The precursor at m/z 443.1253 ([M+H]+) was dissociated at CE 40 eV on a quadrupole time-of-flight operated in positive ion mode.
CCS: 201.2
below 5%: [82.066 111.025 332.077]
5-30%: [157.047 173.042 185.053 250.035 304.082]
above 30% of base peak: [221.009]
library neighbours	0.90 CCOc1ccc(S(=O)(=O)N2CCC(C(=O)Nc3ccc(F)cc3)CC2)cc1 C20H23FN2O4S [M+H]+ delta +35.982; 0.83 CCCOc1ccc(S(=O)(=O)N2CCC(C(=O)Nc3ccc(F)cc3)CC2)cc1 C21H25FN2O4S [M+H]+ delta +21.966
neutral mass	442.1174
formula	C20H21F3N2O4S
rdbe	10
smiles	O=C(Nc1ccc(F)cc1)C1CCN(S(=O)(=O)c2ccc(OCC(F)F)cc2)CC1
